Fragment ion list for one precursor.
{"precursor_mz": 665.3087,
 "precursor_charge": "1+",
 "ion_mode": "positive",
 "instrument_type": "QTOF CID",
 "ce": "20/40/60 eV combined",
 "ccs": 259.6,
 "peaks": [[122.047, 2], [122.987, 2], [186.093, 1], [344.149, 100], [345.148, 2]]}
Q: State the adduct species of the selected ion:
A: [2M+Na]+
Q: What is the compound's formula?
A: C18H19N5O
Q: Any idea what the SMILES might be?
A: NC1CN(C(=O)Cn2nnc3ccccc32)CC1c1ccccc1
Q: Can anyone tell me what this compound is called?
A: rac-1-[(3R,4S)-3-amino-4-phenylpyrrolidin-1-yl]-2-(1H-1,2,3-benzotriazol-1-yl)ethan-1-one
